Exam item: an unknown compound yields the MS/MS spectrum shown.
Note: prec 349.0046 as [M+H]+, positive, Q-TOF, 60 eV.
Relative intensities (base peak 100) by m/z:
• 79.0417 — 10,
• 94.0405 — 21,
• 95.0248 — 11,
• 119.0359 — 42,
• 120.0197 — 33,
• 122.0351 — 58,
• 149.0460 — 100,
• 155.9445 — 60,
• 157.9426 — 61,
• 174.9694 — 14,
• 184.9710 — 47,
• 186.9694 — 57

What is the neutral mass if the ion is [M+H]+? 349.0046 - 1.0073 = 347.9973 Da.
Allowing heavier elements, C12H9BrN6O2 fits at +0.8 ppm (RDBE 11).
Fragment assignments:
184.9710 C6H6BrN2+, loss of C6H4N4O2
155.9445 C5H3BrN+, loss of C7H7N5O2
149.0460 C6H5N4O+, loss of C6H5BrN2O
120.0197 C5H2N3O+, loss of C7H8BrN3O
119.0359 C5H3N4+, loss of C7H7BrN2O2
Substructure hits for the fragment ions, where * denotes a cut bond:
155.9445 *c1ccc(Br)cn1
149.0460 *Cn1[nH]cc2c(=O)ncnc1-2
Final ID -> O=C(Cn1[nH]cc2c(=O)ncnc1-2)Nc1ccc(Br)cn1 | C12H9BrN6O2
